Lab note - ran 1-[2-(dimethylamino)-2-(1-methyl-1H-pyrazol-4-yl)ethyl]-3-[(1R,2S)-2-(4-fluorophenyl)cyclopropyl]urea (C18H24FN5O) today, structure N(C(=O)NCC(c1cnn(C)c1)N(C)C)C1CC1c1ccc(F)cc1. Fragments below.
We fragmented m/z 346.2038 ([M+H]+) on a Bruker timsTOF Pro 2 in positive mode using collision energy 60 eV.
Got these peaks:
productMz = np.array([80.0504, 82.0531, 83.0302, 83.0613, 95.0609, 97.0767, 105.0454, 109.0452, 115.0548, 123.0567, 124.0876, 133.0451, 135.0609, 137.0639, 150.0668, 152.0875])
RelativeIntensity = np.array([0.08, 0.06, 0.07, 0.19, 0.22, 0.14, 0.07, 1.00, 0.65, 0.06, 0.18, 0.33, 0.48, 0.13, 0.08, 0.13])
annotation = ["", "C4H6N2+", "", "C4H7N2+", "C5H7N2+", "C5H9N2+", "", "C7H6F+", "", "C6H7N2O+", "", "C9H6F+", "C9H8F+", "C8H8FN+", "C7H8N3O+", "C9H11FN+"]
